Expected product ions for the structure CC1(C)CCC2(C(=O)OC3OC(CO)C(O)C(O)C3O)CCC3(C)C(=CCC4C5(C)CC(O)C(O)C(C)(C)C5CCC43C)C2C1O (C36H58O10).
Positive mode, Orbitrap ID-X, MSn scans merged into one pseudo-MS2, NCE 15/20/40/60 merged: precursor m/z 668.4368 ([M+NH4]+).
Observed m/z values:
107.085 43 C8H11+
119.086 47 C9H11+
121.101 40 C9H13+
133.101 45 C10H13+
145.101 42 C11H13+
180.087 41
201.164 48 C15H21+
203.180 53 C15H23+
205.159 100 C14H21O+
223.170 41 C14H23O2+
407.332 70 C29H43O+
409.348 41 C29H45O+
425.342 40 C29H45O2+
427.358 46 C29H47O2+
453.337 63 C30H45O3+
471.347 48 C30H47O4+
